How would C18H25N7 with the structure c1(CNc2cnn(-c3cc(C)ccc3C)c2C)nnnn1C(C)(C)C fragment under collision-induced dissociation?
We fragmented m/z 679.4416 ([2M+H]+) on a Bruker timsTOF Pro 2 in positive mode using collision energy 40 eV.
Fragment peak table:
| m/z | rel. int. | ion |
|---|---|---|
| 340.2242 | 100 | C18H26N7+ |
| 284.1622 | 9 | C14H18N7+ |
| 214.1356 | 14 | C13H16N3+ |
